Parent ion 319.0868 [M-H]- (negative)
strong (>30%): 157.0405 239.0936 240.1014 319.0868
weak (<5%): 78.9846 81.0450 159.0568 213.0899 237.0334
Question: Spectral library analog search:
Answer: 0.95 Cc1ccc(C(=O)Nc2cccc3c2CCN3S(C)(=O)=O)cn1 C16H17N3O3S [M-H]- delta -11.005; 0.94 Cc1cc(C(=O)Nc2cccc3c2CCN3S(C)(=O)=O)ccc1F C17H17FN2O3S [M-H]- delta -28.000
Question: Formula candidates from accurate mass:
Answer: C14H16N4O3S (-0.7 ppm), C22H12N2O (-2.8 ppm), C19H13FN2O2 (-6.3 ppm); 72 CHNOPSFCl formulas within 10 ppm
Question: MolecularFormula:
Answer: C14H16N4O3S
Question: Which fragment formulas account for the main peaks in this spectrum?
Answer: 240.1014 C13H12N4O-; 239.0936 C13H11N4O-; 157.0405 C9H5N2O-
Question: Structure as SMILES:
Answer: Cn1nccc1C(=O)Nc1cccc2c1CCN2S(C)(=O)=O
Question: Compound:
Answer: N-(1-methanesulfonyl-2,3-dihydro-1H-indol-4-yl)-1-methyl-1H-pyrazole-5-carboxamide
Question: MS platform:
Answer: Bruker timsTOF Pro 2
Question: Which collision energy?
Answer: 20/40/60 eV combined
Question: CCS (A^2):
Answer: 184.3
